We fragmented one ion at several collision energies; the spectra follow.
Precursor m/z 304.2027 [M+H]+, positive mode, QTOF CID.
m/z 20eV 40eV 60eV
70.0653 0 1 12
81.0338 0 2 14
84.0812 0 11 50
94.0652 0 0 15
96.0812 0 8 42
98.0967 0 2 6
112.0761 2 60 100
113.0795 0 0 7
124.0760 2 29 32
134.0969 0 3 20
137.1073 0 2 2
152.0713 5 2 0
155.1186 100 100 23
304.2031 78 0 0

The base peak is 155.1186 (C8H15N2O+) when the collision energy is low and 112.0761 (C6H10NO+) when it is high.
- MS2 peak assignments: 155.1186 C8H15N2O+, 134.0969 C9H12N+, 124.0760 C7H10NO+, 112.0761 C6H10NO+, 96.0812 C6H10N+, 94.0652 C6H8N+, 84.0812 C5H10N+, 81.0338 C5H5O+
- Neutral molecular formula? C17H25N3O2
- Can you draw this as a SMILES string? CCc1cccc(NC(=O)CN2CCCC(C(=O)NC)C2)c1
